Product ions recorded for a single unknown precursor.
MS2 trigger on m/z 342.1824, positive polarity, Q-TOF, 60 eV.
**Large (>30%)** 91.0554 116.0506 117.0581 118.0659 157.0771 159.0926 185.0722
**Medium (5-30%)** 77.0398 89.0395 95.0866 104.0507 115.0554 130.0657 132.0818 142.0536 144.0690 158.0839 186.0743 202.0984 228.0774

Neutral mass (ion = [M+H]+): 342.1824 - 1.0073 = 341.1751 Da.
41 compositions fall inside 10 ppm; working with C19H23N3O3 (+3.5 ppm; RDBE 10).
Main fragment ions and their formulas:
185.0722 C11H9N2O+, loss of C8H15NO2
159.0926 C10H11N2+, loss of C9H13NO3
157.0771 C10H9N2+, loss of C9H15NO3
118.0659 C8H8N+, loss of C11H16N2O3
91.0554 C7H7+, loss of C12H17N3O3
Confirmed: Cn1nc(-c2ccccc2)cc1C(=O)NC1CCCCCC1C(=O)O (C19H23N3O3).
